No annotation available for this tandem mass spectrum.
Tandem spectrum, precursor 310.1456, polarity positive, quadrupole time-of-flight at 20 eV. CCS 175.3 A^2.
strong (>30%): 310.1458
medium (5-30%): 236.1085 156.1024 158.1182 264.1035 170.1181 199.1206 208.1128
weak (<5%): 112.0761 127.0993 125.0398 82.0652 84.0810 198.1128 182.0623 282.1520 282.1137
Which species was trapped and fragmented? [M+H]+. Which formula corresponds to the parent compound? C16H20FNO4. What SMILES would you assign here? CCOC(=O)C1CCN(C(=O)COc2ccc(F)cc2)CC1. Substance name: ethyl 1-[2-(4-fluorophenoxy)acetyl]piperidine-4-carboxylate.
